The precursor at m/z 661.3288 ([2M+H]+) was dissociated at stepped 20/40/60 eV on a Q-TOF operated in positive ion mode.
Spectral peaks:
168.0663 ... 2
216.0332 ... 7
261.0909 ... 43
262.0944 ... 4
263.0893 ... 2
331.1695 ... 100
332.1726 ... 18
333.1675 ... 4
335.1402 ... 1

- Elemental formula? C15H26N2O4S
- Which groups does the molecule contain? amide, sulfonamide, furan
- SMILES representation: CCN(C(=O)c1cc(S(=O)(=O)N(C)C)c(C)o1)C(C)C(C)C
